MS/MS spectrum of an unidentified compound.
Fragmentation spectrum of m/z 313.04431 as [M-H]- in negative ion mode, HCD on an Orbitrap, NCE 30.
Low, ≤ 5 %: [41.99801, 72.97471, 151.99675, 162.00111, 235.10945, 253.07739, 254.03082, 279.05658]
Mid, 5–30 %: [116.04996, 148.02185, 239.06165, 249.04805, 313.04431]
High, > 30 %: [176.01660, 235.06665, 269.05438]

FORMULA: C16H11FN2O2S
SMILES: O=C1CSC2(C(=O)Nc3ccccc32)N1c1cccc(F)c1
